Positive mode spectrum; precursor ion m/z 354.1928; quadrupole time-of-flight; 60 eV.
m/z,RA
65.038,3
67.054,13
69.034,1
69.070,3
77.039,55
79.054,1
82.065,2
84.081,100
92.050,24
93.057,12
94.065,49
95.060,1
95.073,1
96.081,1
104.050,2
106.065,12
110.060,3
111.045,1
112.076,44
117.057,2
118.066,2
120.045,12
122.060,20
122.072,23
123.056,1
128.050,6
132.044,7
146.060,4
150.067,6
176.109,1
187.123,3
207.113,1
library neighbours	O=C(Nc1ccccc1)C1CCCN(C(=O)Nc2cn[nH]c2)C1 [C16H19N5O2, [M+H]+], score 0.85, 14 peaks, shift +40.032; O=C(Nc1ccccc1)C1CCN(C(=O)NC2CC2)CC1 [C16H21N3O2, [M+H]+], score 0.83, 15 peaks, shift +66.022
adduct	[M+H]+
neutral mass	353.1852
candidate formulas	C19H23N5O2 (+1.0 ppm), C11H27N7O4S (+2.8 ppm), C12H28N5O5P (+7.7 ppm), C16H27N5O2S (-8.6 ppm); 34 CHNOPSFCl formulas within 10 ppm
formula	C19H23N5O2
fragments	94.065 C6H8N+; 84.081 C5H10N+; 77.039 C6H5+
rdbe	11
groups	amide, benzene ring, piperidine
smiles	O=C(Nc1ccccc1)C1CCCN(C(=O)C2CCc3[nH]nnc3C2)C1
